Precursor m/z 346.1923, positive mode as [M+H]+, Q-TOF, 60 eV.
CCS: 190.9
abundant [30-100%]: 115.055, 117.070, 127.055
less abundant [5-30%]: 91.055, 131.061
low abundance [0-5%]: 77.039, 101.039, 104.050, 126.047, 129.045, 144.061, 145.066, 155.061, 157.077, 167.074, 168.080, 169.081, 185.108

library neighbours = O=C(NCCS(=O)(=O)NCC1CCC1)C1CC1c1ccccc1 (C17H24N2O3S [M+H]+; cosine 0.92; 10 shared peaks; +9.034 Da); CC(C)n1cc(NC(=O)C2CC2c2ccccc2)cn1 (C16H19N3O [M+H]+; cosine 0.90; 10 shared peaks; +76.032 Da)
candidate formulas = C22H23N3O (+2.6 ppm), C14H27F4N3S (-3.4 ppm), C9H28ClN9OS (+7.0 ppm); 37 CHNOPSFCl formulas within 10 ppm
formula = C22H23N3O
diagnostic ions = 91.055 = benzyl/tropylium; 77.039 = phenyl
smiles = N#Cc1ccccc1N1CCC(NC(=O)C2CC2c2ccccc2)CC1
